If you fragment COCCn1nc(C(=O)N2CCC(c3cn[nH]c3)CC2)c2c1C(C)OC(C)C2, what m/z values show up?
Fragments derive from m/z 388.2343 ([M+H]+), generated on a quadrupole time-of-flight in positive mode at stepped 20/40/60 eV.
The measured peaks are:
# Medium (5–30 %)
135.056 [C7H7N2O+], 179.082 [C9H11N2O2+], 193.098 [C10H13N2O2+]
# Strong (> 30 %)
237.125 [C12H17N2O3+], 388.235 [C20H30N5O3+]
